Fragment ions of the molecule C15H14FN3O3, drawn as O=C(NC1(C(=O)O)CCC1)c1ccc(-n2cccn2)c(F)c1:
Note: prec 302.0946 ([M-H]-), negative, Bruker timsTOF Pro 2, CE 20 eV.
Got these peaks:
<mz_array>161.052 215.049 230.073 258.105 274.063 302.094</mz_array>
<intensity_array>444 32 1000 646 112 629</intensity_array>
<ann>"C9H6FN2-" "" "" "C14H13FN3O-" "C13H9FN3O3-" "C15H13FN3O3-"</ann>
